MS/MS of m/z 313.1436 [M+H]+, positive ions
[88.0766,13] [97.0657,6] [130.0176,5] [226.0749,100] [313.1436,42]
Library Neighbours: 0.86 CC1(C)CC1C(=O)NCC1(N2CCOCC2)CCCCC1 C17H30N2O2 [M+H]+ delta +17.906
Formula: C14H21ClN4O2
Fragments: 226.0749 C10H13ClN3O+, 130.0176 C4H5ClN3+, 97.0657 C6H9O+, 88.0766 C4H10NO+
Smiles: C1COCCC1(CNc1ncc(Cl)cn1)N1CCOCC1
Instrument: Bruker timsTOF Pro 2
Collision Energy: 20 eV
Ccs: 167.6
